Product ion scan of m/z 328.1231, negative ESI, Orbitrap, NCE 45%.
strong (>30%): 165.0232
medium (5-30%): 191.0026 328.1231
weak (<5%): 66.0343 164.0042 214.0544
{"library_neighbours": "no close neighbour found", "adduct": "[M-H]-", "candidate_formulas": "C15H21ClFN3O2 (-0.8 ppm), C16H19N5OS (-2.0 ppm), C16H25ClNO2P (-2.3 ppm); 20 CHNOPSFCl formulas within 5 ppm", "formula": "C16H19N5OS", "precursor_ion": "C16H18N5OS-", "fragments": "191.0026 C7H3N4OS-", "rdbe": "10", "smiles": "C(C(C)C)C(C(=O)Nc1n[nH]c(-c2cccs2)n1)n1cccc1"}
